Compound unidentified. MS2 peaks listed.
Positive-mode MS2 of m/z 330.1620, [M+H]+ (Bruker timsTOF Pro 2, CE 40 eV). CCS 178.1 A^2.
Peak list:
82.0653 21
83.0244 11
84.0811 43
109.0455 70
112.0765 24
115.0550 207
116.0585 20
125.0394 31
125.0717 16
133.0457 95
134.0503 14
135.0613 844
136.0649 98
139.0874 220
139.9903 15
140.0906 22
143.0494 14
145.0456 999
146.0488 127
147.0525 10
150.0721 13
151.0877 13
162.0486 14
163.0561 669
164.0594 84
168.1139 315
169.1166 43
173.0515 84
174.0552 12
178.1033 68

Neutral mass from [M+H]+: 330.1620 - 1.0073 = 329.1547 Da.
Accurate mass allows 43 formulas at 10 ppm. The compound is C18H20FN3O2 (+2.3 ppm, 10 rings plus double bonds).
Can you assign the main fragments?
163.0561 C10H8FO+, loss of C8H13N3O
145.0456 C10H6F+, loss of C8H15N3O2
135.0613 C9H8F+, loss of C9H13N3O2
133.0457 C9H6F+, loss of C9H15N3O2
109.0455 C7H6F+, loss of C11H15N3O2; fluorobenzyl
Pretty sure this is Cc1noc(C2CCCN(C(=O)C3CC3c3ccccc3F)C2)n1 - formula checks out as C18H20FN3O2.
